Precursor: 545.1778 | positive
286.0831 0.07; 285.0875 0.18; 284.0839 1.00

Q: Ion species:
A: [2M+Na]+
Q: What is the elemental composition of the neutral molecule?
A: C13H15N3OS
Q: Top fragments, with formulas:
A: 284.0839 C13H15N3NaOS+
Q: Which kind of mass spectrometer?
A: Bruker timsTOF Pro 2
Q: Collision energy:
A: 40 eV
Q: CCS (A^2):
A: 246.1
